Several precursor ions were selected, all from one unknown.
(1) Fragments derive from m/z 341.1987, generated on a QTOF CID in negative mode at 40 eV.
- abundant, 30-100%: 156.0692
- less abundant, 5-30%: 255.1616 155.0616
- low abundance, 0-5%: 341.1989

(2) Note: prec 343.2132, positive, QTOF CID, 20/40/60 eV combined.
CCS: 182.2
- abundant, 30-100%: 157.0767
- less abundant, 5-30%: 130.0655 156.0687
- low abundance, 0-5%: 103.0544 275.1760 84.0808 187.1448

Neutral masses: 342.2060 from 341.1987 as [M-H]-; 342.2059 from 343.2132 as [M+H]+.
1. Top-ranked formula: C19H26N4O2
2. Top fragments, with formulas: from the [M+H]+ precursor, 275.1760 C16H23N2O2+, 157.0767 C10H9N2+, 156.0687 C10H8N2+, 130.0655 C9H8N+, 103.0544 C8H7+
3. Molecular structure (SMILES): CC(C)OC(=O)N1CCC(NC(c2ccccc2)c2ncc[nH]2)CC1
